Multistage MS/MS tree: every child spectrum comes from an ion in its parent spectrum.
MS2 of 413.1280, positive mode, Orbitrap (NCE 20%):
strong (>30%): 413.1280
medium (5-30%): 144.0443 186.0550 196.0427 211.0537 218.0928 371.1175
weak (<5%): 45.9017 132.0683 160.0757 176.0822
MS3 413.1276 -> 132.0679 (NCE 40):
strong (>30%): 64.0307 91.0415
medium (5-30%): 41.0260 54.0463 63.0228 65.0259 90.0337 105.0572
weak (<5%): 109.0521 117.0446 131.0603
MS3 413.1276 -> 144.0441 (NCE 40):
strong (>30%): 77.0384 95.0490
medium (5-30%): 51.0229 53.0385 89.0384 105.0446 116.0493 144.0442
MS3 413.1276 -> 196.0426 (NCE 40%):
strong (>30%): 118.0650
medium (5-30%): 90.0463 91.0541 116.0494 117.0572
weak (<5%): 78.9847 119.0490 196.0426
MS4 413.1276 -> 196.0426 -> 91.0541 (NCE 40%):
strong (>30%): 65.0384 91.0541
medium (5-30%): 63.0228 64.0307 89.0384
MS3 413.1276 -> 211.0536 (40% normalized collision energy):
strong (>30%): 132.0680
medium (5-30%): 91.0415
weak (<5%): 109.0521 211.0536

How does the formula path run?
C20H21N4O4S+ -(C12H13N2O4S)-> C8H8N2+
C20H21N4O4S+ -(C11H15N3O3S)-> C9H6NO+
C20H21N4O4S+ -(C11H11N3O2)-> C9H10NO2S+
C20H21N4O4S+ -(C11H10N2O2)-> C9H11N2O2S+
What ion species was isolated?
[M+H]+
What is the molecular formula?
C20H20N4O4S
Translate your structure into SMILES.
c1cc(C(C)=NNC(=O)c2c(-c3ccccc3)noc2C)ccc1NS(C)(=O)=O
So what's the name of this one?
N-(4-{N-[(5-methyl-3-phenyl-4-isoxazolyl)carbonyl]ethanehydrazonoyl}phenyl)methanesulfonamide
